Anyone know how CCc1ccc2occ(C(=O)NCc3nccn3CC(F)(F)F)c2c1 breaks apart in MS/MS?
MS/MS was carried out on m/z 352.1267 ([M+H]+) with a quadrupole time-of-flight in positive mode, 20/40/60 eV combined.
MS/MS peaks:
[91.055,4] [C7H7+]  [102.047,2]  [115.055,7] [C9H7+]  [117.070,3] [C9H9+]  [130.042,8]  [158.037,3]  [163.049,20] [C6H6F3N2+]  [173.061,100] [C11H9O2+]  [352.127,47] [C17H17F3N3O2+]
